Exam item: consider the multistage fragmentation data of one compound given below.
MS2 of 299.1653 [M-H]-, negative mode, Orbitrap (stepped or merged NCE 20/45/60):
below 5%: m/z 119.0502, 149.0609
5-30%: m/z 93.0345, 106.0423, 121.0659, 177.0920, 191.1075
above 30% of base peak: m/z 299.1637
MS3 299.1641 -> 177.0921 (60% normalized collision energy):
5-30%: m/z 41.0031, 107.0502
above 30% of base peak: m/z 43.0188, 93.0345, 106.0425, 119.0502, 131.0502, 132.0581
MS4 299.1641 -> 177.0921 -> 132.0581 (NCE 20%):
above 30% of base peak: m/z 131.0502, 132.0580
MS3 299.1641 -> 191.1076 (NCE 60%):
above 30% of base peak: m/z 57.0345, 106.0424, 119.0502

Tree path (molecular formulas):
C19H23O3- -(C8H10O)-> C11H13O2- -(C2H5O)-> C9H8O-
C19H23O3- -(C7H8O)-> C12H15O2-
1. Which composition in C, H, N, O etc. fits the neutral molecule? C19H24O3
2. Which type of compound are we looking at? Diarylheptanoids / Linear diarylheptanoids
3. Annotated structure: Oc1ccc(CCCCC(O)CCc2ccc(O)cc2)cc1
4. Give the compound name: (+)-Centrolobol
